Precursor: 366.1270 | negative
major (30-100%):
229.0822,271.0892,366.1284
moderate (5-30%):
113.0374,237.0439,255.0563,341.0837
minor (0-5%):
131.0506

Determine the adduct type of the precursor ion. [M-H]-
What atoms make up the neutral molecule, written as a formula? C20H18FN3O3
What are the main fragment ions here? 271.0892 C15H12FN2O2-
What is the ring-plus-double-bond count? 13
What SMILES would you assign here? Cc1noc(C)c1CC(=O)Nc1cccc(C(=O)Nc2ccc(F)cc2)c1
State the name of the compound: 3-[2-(3,5-dimethyl-1,2-oxazol-4-yl)acetamido]-N-(4-fluorophenyl)benzamide
Which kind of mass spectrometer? Bruker timsTOF Pro 2
Collision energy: 20/40/60 eV combined
CCS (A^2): 199.4
